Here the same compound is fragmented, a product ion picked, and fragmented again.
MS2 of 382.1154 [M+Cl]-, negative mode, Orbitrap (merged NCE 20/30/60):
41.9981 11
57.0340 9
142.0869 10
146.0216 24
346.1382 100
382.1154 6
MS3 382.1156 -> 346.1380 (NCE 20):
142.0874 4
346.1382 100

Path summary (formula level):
C15H20ClF3N3O3- -(ClH)-> C15H19F3N3O3-
formula	C15H20F3N3O3
smiles	CC1COCC(CO)(CNC(=O)c2ccnc(C(F)(F)F)c2)N1C
